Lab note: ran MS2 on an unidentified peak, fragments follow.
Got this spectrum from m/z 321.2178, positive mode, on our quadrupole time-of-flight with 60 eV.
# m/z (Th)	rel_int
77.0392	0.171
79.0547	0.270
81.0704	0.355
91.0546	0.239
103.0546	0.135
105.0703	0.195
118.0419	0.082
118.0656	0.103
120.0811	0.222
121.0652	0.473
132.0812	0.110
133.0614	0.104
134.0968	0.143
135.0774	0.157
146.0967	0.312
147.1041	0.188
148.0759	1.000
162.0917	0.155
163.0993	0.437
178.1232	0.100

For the [M+H]+ case the neutral comes to 321.2178 - 1.0073 = 320.2105 Da.
10 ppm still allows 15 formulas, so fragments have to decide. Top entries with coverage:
C18H28N2O3 +1.7 ppm, 100%
C12H29N6O2P +4.9 ppm, 27%
C16H25FN6 -6.1 ppm, 83%
C11H25FN8O2 +6.5 ppm, 27%
C13H26F2N6O -9.7 ppm, 27%
Highest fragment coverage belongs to C18H28N2O3, which deviates by +1.7 ppm and has RDBE 6.
How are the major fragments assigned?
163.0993 C10H13NO+, loss of C8H16NO2
148.0759 C9H10NO+, loss of C9H19NO2
146.0967 C10H12N+, loss of C8H17NO3
121.0652 C8H9O+, loss of C10H20N2O2
120.0811 C8H10N+, loss of C10H19NO3
105.0703 C8H9+, loss of C10H20N2O3
91.0546 C7H7+, loss of C11H22N2O3; benzyl/tropylium
81.0704 C6H9+, loss of C12H20N2O3
79.0547 C6H7+, loss of C12H22N2O3
Identification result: N-[2-(dimethylamino)-1-(4-methoxyphenyl)ethyl]-4-hydroxycyclohexane-1-carboxamide (C18H28N2O3) with SMILES COc1ccc(C(CN(C)C)NC(=O)C2CCC(O)CC2)cc1.
